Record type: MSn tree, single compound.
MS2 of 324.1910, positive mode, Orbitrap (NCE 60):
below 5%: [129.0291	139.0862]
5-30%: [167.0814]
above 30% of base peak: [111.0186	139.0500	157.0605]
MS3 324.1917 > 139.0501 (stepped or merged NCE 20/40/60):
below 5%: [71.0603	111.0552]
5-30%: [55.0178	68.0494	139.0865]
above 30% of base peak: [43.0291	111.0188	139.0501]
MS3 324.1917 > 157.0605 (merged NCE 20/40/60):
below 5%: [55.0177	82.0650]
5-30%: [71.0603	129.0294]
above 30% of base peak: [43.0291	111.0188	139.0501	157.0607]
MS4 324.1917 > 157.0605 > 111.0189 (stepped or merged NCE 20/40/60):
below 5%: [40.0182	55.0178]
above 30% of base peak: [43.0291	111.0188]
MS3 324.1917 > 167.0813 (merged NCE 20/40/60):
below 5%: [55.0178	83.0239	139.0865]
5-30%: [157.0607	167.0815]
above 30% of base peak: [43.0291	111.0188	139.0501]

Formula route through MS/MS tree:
C16H26N3O4+ -(C10H19NO2)-> C6H7N2O2+
C16H26N3O4+ -(C8H15NO2)-> C8H11N2O2+
{"adduct": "[M+H]+", "formula": "C16H25N3O4", "smiles": "CCOC(=O)C1CCN(C(=O)c2cn(CC)nc2OCC)CC1"}
